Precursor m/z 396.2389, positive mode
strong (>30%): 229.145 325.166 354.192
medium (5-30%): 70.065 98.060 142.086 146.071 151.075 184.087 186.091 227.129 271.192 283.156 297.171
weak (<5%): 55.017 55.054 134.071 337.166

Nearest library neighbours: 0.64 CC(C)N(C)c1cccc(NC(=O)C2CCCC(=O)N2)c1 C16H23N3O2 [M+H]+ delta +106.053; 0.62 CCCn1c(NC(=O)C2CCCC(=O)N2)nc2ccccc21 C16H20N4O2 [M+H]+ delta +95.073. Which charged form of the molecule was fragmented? [M+H]+. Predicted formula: C22H29N5O2. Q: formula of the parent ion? C22H30N5O2+. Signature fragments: 70.065 = pyrrolinium (proline/pyrrolidine immonium). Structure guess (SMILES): CC(C)n1c(N2CC3CN(C(=O)C4CCC(=O)NC4)CC3C2)nc2ccccc21. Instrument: Orbitrap ID-X. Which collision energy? 60% (normalized).
